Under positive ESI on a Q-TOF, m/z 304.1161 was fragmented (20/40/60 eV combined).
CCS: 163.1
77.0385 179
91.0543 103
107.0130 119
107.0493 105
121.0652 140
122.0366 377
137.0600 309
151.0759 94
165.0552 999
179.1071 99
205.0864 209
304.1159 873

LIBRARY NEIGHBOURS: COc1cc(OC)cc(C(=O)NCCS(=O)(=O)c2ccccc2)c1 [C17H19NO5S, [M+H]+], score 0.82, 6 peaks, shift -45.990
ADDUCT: [M+H]+
NEUTRAL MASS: 303.1082
CANDIDATE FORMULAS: C14H16F3NO3 (+2.0 ppm), C10H23FNO4PS (+6.2 ppm), C11H20F3NO3S (-9.2 ppm), C20H14FNO (+9.5 ppm), C13H18FNO6 (-9.9 ppm); 44 CHNOPSFCl formulas within 10 ppm
FORMULA: C14H16F3NO3
FRAGMENTS: 205.0864 C12H13O3+, 165.0552 C9H9O3+, 137.0600 C8H9O2+, 122.0366 C7H6O2+, 121.0652 C8H9O+, 107.0493 C7H7O+, 91.0543 C7H7+, 77.0385 C6H5+
DIAGNOSTIC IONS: 77.0385 = phenyl
SMILES: C=CCN(CC(F)(F)F)C(=O)c1cc(OC)cc(OC)c1
